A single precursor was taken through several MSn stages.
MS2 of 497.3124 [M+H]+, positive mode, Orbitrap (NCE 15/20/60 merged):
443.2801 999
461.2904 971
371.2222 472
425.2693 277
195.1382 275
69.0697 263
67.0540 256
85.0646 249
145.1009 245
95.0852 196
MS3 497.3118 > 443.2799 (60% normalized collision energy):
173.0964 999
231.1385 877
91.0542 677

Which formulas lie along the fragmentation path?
C27H45O8+ -(H6O3)-> C27H39O5+
Which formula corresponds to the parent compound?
C27H44O8
Identify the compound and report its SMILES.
CC(O)(CO)CCC(O)C(C)(O)C1CCC2(O)C3=CC(=O)C4CC(O)C(O)CC4(C)C3CCC12C
Taxonomic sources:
Vitex glabrata, Chenopodium quinoa, Vitex pinnata, among others
